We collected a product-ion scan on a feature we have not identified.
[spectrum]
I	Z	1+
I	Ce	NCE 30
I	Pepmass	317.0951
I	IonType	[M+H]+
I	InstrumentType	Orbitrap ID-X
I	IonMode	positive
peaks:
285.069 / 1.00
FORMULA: C16H16N2O3S
GROUPS: ester, amide, methoxy, pyridine, thiophene
SMILES: COC(=O)c1c(NC(=O)c2ccncc2)sc2c1CCCC2
